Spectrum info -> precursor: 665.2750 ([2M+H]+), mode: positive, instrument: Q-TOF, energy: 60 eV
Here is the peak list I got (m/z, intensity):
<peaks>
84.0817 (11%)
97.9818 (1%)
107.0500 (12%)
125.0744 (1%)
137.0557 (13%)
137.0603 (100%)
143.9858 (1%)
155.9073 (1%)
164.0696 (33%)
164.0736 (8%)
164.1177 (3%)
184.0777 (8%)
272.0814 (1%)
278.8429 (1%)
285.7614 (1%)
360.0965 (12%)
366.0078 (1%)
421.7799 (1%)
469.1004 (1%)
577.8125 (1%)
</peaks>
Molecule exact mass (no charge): 332.1348. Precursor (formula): C30H39F6N4O6+. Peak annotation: 164.0696 C9H10NO2+, 84.0817 C5H10N+. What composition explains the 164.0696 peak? C9H10NO2+. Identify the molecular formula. C15H19F3N2O3. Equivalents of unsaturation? 6. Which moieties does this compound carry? methoxy; urea; benzene ring. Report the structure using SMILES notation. COc1ccc(OC(F)F)c(CNC(=O)NC2CCCC2F)c1.
